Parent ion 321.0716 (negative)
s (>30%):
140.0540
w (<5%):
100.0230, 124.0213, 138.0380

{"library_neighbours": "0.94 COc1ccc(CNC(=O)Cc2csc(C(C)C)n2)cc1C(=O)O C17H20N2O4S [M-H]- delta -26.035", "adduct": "[M-H]-", "candidate_formulas": "C15H15FN2O3S (+0.4 ppm), C9H15ClN6O5 (-1.1 ppm), C10H19ClN6S2 (-3.8 ppm), C15H18ClF3S (+5.9 ppm); 84 CHNOPSFCl formulas within 10 ppm", "formula": "C15H15FN2O3S", "rdbe": "9", "smiles": "CC(C)c1nc(CC(=O)Nc2ccc(F)c(C(=O)O)c2)cs1", "instrument": "Bruker timsTOF Pro 2", "collision_energy": "stepped 20/40/60 eV", "ccs": "173.5"}
